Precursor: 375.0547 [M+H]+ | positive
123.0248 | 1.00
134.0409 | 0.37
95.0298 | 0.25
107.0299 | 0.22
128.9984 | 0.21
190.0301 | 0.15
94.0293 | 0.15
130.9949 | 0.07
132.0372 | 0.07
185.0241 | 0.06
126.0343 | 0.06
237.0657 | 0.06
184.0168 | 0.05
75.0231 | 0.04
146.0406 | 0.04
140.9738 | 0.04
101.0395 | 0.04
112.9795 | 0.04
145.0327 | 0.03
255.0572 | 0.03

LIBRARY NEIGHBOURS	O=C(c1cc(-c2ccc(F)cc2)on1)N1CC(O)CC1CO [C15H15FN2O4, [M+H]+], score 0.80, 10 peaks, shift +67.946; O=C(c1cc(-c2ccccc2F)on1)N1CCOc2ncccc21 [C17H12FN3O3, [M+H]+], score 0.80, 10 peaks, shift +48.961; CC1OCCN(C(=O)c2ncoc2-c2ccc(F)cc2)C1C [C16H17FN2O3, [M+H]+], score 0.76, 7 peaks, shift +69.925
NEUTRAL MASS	374.0470
CANDIDATE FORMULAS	C18H12ClFN2O4 (+1.2 ppm), C13H17F3O5S2 (+1.3 ppm), C15H18O7S2 (-5.3 ppm), C19H15FO3S2 (+7.4 ppm), C15H22Cl2F2S2 (-9.0 ppm); 185 CHNOPSFCl formulas within 10 ppm
FORMULA	C18H12ClFN2O4
FRAGMENTS	190.0301 C10H5FNO2+, 146.0406 C9H5FN+, 140.9738 C6H2ClO2+, 134.0409 C8H5FN+, 126.0343 C9H4N+, 95.0298 C6H4F+, 75.0231 C6H3+
SMILES	O=C(Nc1cc2c(cc1Cl)OCCO2)c1cc(-c2ccccc2F)on1
INSTRUMENT	Bruker timsTOF Pro 2
COLLISION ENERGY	60 eV
CCS	184.1
